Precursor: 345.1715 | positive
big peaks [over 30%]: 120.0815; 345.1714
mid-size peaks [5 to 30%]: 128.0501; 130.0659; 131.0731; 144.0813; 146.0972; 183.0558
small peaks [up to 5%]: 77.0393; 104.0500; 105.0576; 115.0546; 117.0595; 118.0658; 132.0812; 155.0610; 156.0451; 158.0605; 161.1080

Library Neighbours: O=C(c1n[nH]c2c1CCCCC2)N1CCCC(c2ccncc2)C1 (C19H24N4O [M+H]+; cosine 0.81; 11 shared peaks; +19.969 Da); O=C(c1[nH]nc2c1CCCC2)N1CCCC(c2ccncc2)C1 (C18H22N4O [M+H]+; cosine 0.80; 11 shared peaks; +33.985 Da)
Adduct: [M+H]+
Formula: C21H20N4O
Smiles: c1(-c2ncncc2C(=O)N2CCCC(c3ccncc3)C2)ccccc1
Instrument: Bruker timsTOF Pro 2
Collision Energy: stepped 20/40/60 eV
Ccs: 185.0
